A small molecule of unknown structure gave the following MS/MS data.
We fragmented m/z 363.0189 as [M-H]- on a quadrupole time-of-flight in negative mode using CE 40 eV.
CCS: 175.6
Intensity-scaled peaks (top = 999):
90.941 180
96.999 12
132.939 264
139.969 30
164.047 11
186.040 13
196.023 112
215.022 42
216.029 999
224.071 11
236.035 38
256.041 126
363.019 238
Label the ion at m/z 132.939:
C3ClNOS-
Identify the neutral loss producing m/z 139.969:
C10H11ClF3
What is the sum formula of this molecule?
C14H12ClF3N2O2S
Hydrogen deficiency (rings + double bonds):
8
Name:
4-chloro-3-hydroxy-N-(4,4,4-trifluoro-3-phenylbutyl)-1,2-thiazole-5-carboxamide
Enter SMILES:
O=C(NCCC(c1ccccc1)C(F)(F)F)c1snc(O)c1Cl
